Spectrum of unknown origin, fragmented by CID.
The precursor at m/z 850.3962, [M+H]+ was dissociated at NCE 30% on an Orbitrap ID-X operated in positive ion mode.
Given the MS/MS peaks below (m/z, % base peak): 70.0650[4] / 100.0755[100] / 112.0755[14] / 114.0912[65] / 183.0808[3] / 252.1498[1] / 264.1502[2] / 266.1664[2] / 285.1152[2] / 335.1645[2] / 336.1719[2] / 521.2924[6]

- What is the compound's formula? C46H55N7O7S
- Candidate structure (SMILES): Cc1nn(C)c(COc2ccc(N3CCN(S(=O)(=O)N(C)C)CC3)cc2)c1-c1cccc2c(CCCOc3cccc4ccccc34)c(C(=O)O)n(CCN3CCOCC3)c12
